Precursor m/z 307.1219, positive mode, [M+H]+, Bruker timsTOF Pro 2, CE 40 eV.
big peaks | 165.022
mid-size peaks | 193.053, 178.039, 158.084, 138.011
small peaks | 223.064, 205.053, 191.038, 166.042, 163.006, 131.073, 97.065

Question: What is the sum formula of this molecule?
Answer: C16H19ClN2O2
Question: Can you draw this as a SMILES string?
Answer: CC1CN(c2c(Cl)cccc2C#N)CC2(CCCOC2)O1
